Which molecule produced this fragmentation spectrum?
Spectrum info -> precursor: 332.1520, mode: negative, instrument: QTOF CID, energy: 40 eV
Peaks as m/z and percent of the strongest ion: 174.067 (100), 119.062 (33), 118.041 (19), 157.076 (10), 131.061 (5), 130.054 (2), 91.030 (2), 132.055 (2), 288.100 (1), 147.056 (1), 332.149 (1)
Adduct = [M-H]-
Formula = C19H19N5O
Groups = amide, aniline nitrogen, benzene ring, pyridine, imidazole, alkyne
Smiles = C#CCNC(=O)c1ccc(NCCCc2nc3ccccc3[nH]2)nc1
Name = 6-{[3-(1H-1,3-benzodiazol-2-yl)propyl]amino}-N-(prop-2-yn-1-yl)pyridine-3-carboxamide
